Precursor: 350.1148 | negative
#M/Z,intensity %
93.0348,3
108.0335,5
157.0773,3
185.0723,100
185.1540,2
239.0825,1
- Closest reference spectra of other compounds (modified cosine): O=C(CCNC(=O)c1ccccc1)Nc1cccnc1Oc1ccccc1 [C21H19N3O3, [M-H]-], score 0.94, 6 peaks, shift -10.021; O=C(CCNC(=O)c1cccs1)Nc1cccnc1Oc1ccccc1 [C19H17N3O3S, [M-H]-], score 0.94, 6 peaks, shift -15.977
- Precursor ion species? [M-H]-
- Candidate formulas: C19H17N3O4 (+0.5 ppm), C14H18ClN7O2 (+2.9 ppm), C20H18FN3S (+4.4 ppm); 79 CHNOPSFCl formulas within 10 ppm
- Which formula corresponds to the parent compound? C19H17N3O4
- What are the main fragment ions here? 185.0723 C11H9N2O-, 108.0335 C5H4N2O-, 93.0348 C6H5O-
- 2D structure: O=C(CCNC(=O)c1ccco1)Nc1cccnc1Oc1ccccc1
- Instrument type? Bruker timsTOF Pro 2
- Which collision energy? 20/40/60 eV combined
- Collision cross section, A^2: 181.5
